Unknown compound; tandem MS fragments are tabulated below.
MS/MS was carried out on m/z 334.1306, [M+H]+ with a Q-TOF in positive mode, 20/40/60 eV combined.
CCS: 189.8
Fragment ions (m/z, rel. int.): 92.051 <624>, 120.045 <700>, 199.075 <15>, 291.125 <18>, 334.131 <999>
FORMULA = C18H15N5O2
SMILES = Cc1cncc(-c2nc(-c3cccc(-n4c(C)c[nH]c4=O)c3)no2)c1
